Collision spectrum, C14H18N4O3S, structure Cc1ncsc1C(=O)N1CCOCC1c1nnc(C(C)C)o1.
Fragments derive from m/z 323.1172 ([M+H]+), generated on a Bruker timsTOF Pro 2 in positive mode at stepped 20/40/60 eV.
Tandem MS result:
│ MZ │ Intensity │ assignment │
│ 70.996 │ 3 │  │
│ 98.006 │ 12 │ C4H4NS+ │
│ 126.001 │ 100 │ C5H4NOS+ │
│ 211.054 │ 7 │ C9H11N2O2S+ │
│ 238.065 │ 4 │  │
│ 323.118 │ 7 │ C14H19N4O3S+ │
CCS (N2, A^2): 173.6
